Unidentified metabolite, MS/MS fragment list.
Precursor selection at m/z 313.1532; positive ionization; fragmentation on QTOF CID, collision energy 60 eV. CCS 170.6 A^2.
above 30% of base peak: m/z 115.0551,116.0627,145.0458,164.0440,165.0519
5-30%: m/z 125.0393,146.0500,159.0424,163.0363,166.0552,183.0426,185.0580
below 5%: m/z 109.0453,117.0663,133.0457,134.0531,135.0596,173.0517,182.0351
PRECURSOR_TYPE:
[M+H]+
Give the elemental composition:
C16H19F3N2O
Best-matching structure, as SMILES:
CC1CN(C(=O)C2(c3cccc(C(F)(F)F)c3)CC2)CCN1
